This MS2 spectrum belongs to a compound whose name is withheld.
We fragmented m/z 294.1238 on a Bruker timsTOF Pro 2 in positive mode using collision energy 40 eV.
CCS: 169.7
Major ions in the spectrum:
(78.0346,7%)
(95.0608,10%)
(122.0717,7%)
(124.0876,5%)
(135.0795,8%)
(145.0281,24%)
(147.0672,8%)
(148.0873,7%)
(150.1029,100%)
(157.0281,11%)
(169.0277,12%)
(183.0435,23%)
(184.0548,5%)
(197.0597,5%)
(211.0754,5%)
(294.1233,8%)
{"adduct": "[M+H]+", "formula": "C12H16ClN7", "smiles": "CCc1nc2n(n1)CC(Nc1ncnc(N)c1Cl)CC2"}
